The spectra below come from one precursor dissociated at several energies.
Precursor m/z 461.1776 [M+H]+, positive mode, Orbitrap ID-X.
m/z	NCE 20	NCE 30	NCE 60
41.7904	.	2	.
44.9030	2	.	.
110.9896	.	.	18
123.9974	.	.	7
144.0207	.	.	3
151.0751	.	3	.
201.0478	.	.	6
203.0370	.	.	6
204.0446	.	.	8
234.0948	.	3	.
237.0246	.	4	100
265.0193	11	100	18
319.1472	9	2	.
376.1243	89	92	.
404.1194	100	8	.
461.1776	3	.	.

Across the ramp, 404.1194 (C20H23ClN3O2S+) is the base peak at the low end and 237.0246 (C11H10ClN2S+) at the high end.
- Can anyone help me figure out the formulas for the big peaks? 404.1194 C20H23ClN3O2S+; 376.1243 C19H23ClN3OS+; 265.0193 C12H10ClN2OS+; 237.0246 C11H10ClN2S+; 110.9896 C5H3OS+
- Give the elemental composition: C23H29ClN4O2S
- Propose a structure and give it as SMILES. Cc1ncc(Cl)cc1NCc1ccc(C(=O)NC(CC2CCCC2)C(=O)NC2CC2)s1
